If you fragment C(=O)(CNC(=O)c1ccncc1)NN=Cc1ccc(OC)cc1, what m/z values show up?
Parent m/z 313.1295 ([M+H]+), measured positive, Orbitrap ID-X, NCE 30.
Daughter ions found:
> 30 %: m/z 135.0549 151.0862
5–30 %: m/z 106.0283 134.0597 136.0753 163.0498
≤ 5 %: m/z 313.1288
